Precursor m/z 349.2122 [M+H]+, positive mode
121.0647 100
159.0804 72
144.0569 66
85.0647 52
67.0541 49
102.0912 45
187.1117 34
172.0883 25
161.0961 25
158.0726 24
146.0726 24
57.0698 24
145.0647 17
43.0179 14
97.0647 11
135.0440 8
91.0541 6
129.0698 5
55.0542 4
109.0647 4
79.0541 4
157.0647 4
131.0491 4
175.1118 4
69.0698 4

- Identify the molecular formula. C19H28N2O4
- Suggested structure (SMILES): COc1ccc(C2(CNC(=O)NC3CCOCC3)CCOCC2)cc1
- MS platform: Orbitrap ID-X
- CE: 60% (normalized)
